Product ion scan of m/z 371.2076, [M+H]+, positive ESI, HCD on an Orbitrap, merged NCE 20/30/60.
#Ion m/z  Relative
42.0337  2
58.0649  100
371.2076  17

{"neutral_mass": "370.2005", "candidate_formulas": "C20H26N4O3 (-0.5 ppm), C19H34Cl2F2 (-0.6 ppm), C15H35ClN4S2 (+3.1 ppm), C19H30O7 (+3.2 ppm), C17H32F2O4S (+3.7 ppm); 28 CHNOPSFCl formulas within 5 ppm", "formula": "C20H26N4O3", "precursor_ion": "C20H27N4O3+", "smiles": "CC(C)c1cc(C(=O)Nc2ccc(NC(=O)CCN(C)C)cc2)cc(=O)[nH]1"}
